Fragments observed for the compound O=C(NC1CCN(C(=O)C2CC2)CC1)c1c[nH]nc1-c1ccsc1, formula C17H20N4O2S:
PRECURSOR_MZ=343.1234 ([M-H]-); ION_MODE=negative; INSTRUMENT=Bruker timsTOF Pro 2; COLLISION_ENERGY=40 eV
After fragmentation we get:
121.012 52
149.018 999 C7H5N2S-
191.016 88
343.123 108 C17H19N4O2S-
Ion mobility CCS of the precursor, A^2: 201.9
